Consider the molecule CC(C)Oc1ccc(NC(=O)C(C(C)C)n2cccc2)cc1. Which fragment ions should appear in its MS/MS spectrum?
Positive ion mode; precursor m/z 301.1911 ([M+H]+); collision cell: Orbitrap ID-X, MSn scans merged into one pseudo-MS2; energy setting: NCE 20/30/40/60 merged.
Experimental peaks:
strong (>30%): 55.0541 80.0492 122.0962
medium (5-30%): 53.0385 68.0493 94.0650 106.0651 107.0728 108.0440 190.1086 301.1914
weak (<5%): 41.0386 67.0415 105.0696
